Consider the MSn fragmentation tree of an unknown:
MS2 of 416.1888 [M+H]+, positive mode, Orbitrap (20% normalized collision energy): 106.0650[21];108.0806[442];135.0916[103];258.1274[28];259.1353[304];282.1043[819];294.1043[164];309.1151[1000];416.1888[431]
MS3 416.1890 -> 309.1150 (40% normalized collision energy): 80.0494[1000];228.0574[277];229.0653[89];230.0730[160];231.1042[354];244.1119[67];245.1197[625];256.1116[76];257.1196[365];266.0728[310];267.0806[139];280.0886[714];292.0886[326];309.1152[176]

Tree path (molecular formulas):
C26H27ClN3+ -(C7H9N)-> C19H18ClN2+
Q: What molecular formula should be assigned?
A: C26H26ClN3
Q: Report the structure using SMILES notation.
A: c12ccc(Cl)cc1CCc1cccnc1C2=C1CCN(Cc2cncc(C)c2)CC1
Q: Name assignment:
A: Rupatadine
